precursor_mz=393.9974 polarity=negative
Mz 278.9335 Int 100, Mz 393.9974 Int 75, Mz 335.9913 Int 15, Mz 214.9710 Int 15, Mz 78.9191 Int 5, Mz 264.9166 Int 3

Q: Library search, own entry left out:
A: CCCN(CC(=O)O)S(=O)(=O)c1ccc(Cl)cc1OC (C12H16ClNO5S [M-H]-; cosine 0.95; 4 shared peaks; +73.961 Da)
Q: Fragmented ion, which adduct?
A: [M-H]-
Q: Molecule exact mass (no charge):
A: 395.0038
Q: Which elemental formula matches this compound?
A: C13H18BrNO6S
Q: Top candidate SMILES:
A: COc1cc(S(=O)(=O)N(CC(=O)O)C(C)C)c(OC)cc1Br
Q: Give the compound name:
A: 2-[N-(propan-2-yl)-4-bromo-2,5-dimethoxybenzenesulfonamido]acetic acid
Q: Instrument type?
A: Bruker timsTOF Pro 2
Q: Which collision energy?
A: 20 eV
Q: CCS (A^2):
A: 177.6
